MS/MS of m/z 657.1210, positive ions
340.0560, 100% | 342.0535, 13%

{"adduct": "[2M+Na]+", "formula": "C15H15N3OS2", "precursor_ion": "C30H30N6NaO2S4+", "fragments": "340.0560 C15H15N3NaOS2+", "instrument": "Bruker timsTOF Pro 2", "collision_energy": "40 eV", "ccs": "245.4"}
